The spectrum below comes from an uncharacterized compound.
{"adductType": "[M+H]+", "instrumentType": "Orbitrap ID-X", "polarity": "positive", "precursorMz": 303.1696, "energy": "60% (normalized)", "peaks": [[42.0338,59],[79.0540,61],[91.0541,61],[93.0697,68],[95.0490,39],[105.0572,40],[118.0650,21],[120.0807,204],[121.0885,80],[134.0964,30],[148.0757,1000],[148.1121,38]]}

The [M+H]+ assignment implies a neutral mass of 303.1696 - 1.0073 = 302.1623 Da.
Got 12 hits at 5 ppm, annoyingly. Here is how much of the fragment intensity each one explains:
C11H23N6O2P +1.0 ppm, 100%
C17H22N2O3 -2.4 ppm, 100%
C10H19FN8O2 +2.7 ppm, 100%
C10H22N8OS -4.6 ppm, 100%
Fragment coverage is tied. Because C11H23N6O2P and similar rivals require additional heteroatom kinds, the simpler C17H22N2O3 is chosen (-2.4 ppm; RDBE 8).
How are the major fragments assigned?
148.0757 C9H10NO+, loss of C8H13NO2
121.0885 C8H11N+, loss of C9H12NO3
120.0807 C8H10N+, loss of C9H13NO3
105.0572 C7H7N+, loss of C10H16NO3
95.0490 C6H7O+, loss of C11H16N2O2
93.0697 C7H9+, loss of C10H14N2O3
91.0541 C7H7+, loss of C10H16N2O3
79.0540 C6H7+, loss of C11H16N2O3
42.0338 C2H4N+, loss of C15H19NO3
Assigned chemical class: Organic oxygen compounds > Organooxygen compounds > Carbonyl compounds
Solution: trichostatin A (C17H22N2O3), SMILES CC(C=CC(=O)NO)=CC(C)C(=O)c1ccc(N(C)C)cc1.
